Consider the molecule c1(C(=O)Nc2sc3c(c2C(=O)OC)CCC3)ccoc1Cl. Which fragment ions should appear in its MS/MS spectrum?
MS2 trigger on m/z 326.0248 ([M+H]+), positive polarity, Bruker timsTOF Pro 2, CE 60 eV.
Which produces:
M/Z | 72.9844 | 86.9633 | 100.9794 | 128.9740
Rel. Int. | 26 | 39 | 13 | 100
assignment | C3H2Cl+ | - | C4H2ClO+ | C5H2ClO2+
Ion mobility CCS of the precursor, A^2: 165.9
